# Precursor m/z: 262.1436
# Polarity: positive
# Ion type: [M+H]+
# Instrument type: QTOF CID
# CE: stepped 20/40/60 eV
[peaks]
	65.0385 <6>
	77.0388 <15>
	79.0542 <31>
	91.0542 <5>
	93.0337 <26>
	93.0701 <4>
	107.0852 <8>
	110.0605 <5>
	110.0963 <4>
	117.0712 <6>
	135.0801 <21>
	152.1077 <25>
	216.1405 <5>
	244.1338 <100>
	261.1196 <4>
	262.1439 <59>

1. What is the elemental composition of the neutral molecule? C15H19NO3
2. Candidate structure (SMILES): O=C(NC1CC2(C(=O)O)CC12)C1C2C3CCC(C3)C12
